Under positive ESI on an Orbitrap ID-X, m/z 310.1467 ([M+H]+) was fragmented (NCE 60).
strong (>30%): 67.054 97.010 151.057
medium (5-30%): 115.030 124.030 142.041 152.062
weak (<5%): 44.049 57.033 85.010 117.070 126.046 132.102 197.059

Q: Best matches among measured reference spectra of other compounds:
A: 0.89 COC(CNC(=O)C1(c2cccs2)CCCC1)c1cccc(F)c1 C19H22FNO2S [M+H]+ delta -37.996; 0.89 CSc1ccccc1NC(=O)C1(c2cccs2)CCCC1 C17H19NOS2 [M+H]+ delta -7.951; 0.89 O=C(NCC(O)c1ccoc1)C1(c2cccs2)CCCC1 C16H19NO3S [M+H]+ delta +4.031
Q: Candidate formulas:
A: C14H25F2NS2 (-0.7 ppm), C16H23NO3S (-1.4 ppm), C17H16FN5 (+1.5 ppm), C14H17F2N5O (-2.2 ppm), C6H19ClF3N9 (-3.2 ppm); 12 CHNOPSFCl formulas within 5 ppm
Q: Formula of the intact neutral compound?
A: C16H23NO3S
Q: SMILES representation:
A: CN(CC1COCCO1)C(=O)C1(c2cccs2)CCCC1
